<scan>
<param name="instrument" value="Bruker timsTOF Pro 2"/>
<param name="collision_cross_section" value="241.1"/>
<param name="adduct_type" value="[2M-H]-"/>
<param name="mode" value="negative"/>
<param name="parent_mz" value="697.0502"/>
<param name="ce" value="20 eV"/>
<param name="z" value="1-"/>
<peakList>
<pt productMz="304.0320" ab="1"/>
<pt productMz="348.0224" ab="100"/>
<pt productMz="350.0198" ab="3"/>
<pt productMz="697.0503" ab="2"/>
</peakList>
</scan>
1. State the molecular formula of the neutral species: C12H15NO7S2
2. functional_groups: carboxylic acid, sulfone, methoxy, sulfonamide, benzene ring
3. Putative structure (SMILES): COc1cc(C(=O)O)ccc1S(=O)(=O)N1CCS(=O)(=O)CC1
4. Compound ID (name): 4-[(1,1-dioxo-1lambda6-thiomorpholin-4-yl)sulfonyl]-3-methoxybenzoic acid
